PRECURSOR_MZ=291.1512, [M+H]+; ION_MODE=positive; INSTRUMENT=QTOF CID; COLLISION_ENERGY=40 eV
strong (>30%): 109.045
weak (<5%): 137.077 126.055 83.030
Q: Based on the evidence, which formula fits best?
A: C16H19FN2O2
Q: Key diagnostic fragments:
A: 109.045 = fluorobenzyl
Q: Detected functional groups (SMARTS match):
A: alcohol; tertiary amine; benzene ring; aryl fluoride
Q: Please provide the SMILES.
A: CC(CN1CC(c2cc(CO)on2)C1)c1ccc(F)cc1
